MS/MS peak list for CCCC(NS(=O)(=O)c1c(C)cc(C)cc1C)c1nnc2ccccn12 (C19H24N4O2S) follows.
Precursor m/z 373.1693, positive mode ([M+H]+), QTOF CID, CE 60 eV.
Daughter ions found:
120.0560, 1.00 C6H6N3+ / 119.0859, 0.79 C9H11+ / 93.0453, 0.37 / 91.0548, 0.35 / 78.0353, 0.15 / 147.0671, 0.13 C7H7N4+ / 117.0705, 0.10 C9H9+ / 133.0637, 0.08
